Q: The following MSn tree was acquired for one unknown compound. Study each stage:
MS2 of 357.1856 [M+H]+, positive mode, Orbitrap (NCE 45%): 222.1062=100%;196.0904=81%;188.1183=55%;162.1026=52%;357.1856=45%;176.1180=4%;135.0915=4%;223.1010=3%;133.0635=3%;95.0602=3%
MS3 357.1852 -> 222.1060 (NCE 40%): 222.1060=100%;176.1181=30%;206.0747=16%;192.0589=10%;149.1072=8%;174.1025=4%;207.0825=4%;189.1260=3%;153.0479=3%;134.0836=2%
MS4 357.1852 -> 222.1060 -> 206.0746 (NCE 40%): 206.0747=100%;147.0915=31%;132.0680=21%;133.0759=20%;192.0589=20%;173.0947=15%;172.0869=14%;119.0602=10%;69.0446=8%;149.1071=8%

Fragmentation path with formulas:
C18H25N6S+ -(C7H9N3)-> C11H16N3S+ -(CH4)-> C10H12N3S+
{"formula": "C18H24N6S", "smiles": "CSc1nc(C)c(C)c(N2CCN(c3ccnc(C4CC4)n3)CC2)n1"}
